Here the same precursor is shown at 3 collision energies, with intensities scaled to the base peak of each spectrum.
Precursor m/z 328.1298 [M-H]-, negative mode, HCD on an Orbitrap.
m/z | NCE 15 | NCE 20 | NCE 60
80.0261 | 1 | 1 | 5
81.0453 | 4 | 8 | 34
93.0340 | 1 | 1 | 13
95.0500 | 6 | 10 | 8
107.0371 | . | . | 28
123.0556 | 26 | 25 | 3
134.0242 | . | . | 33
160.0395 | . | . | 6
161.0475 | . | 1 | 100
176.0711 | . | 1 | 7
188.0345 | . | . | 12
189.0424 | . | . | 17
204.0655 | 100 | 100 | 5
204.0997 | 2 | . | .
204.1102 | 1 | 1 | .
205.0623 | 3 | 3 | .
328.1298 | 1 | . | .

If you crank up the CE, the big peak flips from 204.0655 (C11H10NO3-) to 161.0475 (C9H7NO2-).
1. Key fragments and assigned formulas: 204.0655 C11H10NO3-, 189.0424 C10H7NO3-, 188.0345 C10H6NO3-, 161.0475 C9H7NO2-, 134.0242 C7H4NO2-, 123.0556 C6H7N2O-, 107.0371 C6H5NO-, 93.0340 C6H5O-
2. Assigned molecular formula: C17H19N3O4
3. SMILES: COc1ccc(NC(=O)CCC(=O)NN=Cc2ccc(C)o2)cc1
